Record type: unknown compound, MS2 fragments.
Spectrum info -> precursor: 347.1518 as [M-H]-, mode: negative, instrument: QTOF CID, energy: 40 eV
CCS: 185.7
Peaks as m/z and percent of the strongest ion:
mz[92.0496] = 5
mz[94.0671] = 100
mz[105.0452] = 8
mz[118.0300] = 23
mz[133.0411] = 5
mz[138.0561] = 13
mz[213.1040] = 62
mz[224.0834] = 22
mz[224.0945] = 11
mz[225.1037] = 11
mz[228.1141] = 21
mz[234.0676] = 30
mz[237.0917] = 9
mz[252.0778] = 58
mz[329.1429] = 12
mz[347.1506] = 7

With [M-H]- as the ion type, we get M = 347.1518 + 1.0073 = 348.1591.
10 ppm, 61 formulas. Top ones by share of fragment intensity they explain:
C20H20N4O2 +1.3 ppm, 100%
C10H18F2N10O2 +2.4 ppm, 100%
C18H25N2O3P -3.5 ppm, 100%
C13H17FN10O +5.7 ppm, 100%
Result: C20H20N4O2 (+1.3 ppm, RDBE 13). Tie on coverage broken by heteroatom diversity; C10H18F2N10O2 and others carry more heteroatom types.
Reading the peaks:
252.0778 C14H10N3O2-, loss of C6H9N
234.0676 C14H8N3O-, loss of C6H11NO
213.1040 C13H13N2O-, loss of C7H6N2O
118.0300 C7H4NO-, loss of C13H15N3O
94.0671 C6H8N-, loss of C14H11N3O2
Fragment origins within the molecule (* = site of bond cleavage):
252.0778 *C(=O)Nc1ccccc1C(=O)NCc1cccnc1
213.1040 *c1ccccc1NC(=O)c1ccc(C)n1C
94.0671 *c1ccc(C)n1C
Assigned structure Cc1ccc(C(=O)Nc2ccccc2C(=O)NCc2cccnc2)n1C; molecular formula C20H20N4O2.
